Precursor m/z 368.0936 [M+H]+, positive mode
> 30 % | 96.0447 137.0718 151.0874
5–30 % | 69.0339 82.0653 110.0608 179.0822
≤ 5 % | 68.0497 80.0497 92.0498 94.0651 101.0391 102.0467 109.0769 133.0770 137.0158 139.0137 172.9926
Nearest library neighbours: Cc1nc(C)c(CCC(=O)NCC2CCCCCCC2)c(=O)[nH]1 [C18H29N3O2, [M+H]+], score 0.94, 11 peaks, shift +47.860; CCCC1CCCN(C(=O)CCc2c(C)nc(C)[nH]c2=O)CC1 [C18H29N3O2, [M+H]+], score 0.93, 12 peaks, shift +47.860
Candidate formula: C17H19Cl2N3O2
Assign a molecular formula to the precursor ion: C17H20Cl2N3O2+
Exercise: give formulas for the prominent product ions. 179.0822 C9H11N2O2+, 151.0874 C8H11N2O+, 137.0718 C7H9N2O+, 137.0158 C8H6Cl+, 96.0447 C5H6NO+, 82.0653 C5H8N+, 69.0339 C4H5O+, 68.0497 C4H6N+
Compound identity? N-[2-(2,4-dichlorophenyl)ethyl]-3-(2,4-dimethyl-6-oxo-1,6-dihydropyrimidin-5-yl)propanamide
Give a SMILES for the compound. Cc1nc(C)c(CCC(=O)NCCc2ccc(Cl)cc2Cl)c(=O)[nH]1
Instrument: Bruker timsTOF Pro 2
Which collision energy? 60 eV
CCS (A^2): 173.2
